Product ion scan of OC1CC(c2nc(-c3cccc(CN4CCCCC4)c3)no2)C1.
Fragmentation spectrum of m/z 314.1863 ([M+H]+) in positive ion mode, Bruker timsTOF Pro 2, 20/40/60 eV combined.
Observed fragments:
84.0813|3;116.0510|4;131.0609|4;132.0447|16;185.0714|53;229.0984|83;314.1870|100
CCS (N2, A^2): 186.1
